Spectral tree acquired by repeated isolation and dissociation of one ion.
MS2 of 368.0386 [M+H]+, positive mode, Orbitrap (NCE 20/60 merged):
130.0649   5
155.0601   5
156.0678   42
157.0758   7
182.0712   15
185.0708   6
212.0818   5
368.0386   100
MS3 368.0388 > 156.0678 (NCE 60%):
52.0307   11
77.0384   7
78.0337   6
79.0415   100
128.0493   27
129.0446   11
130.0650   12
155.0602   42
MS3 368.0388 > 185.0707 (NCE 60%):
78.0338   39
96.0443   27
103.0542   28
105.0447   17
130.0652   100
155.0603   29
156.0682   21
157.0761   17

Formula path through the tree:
C18H15BrN3O+ -(C8H7BrNO)-> C10H8N2+
C18H15BrN3O+ -(C7H6BrN)-> C11H9N2O+
{"formula": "C18H14BrN3O", "name": "N-[(2-BROMOPHENYL)METHYL]-[2,3'-BIPYRIDINE]-5-CARBOXAMIDE", "smiles": "c1ccc(-c2ccc(C(=O)NCc3ccccc3Br)cn2)cn1"}
